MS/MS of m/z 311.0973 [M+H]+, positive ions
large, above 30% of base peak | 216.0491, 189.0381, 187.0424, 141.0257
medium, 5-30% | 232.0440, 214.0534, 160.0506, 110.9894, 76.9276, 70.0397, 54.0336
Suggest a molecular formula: C11H9F3N8. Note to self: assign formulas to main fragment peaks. 216.0491 C7H5F3N5+; 189.0381 C6H4F3N4+; 54.0336 C3H4N+. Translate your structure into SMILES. n1nc2ccc(N3CC(n4nccn4)C3)nn2c1C(F)(F)F. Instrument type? Orbitrap ID-X. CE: NCE 60%.
